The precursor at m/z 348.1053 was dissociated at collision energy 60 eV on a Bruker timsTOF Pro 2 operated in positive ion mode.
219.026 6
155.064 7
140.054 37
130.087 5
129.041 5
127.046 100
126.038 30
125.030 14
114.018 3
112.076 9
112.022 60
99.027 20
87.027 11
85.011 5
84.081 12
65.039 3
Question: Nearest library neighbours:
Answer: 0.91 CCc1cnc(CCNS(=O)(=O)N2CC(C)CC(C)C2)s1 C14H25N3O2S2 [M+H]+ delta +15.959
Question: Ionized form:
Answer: [M+H]+
Question: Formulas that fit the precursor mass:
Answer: C13H13N7O5 (+0.6 ppm), C10H22FN3O5S2 (-1.3 ppm), C13H21N3O4S2 (+1.9 ppm), C18H15F2NO4 (+3.2 ppm); 87 CHNOPSFCl formulas within 10 ppm
Question: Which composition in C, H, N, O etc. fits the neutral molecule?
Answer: C13H21N3O4S2
Question: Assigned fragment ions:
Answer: 140.054 C7H10NS+, 127.046 C6H9NS+, 126.038 C6H8NS+, 125.030 C6H7NS+, 112.022 C5H6NS+
Question: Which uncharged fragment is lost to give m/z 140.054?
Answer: C6H12N2O4S
Question: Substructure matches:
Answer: carboxylic acid, sulfonamide, piperidine, thiazole
Question: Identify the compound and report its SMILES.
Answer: CCc1cnc(CCNS(=O)(=O)N2CCC(C(=O)O)CC2)s1
Question: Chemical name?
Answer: 1-{[2-(5-ethyl-1,3-thiazol-2-yl)ethyl]sulfamoyl}piperidine-4-carboxylic acid
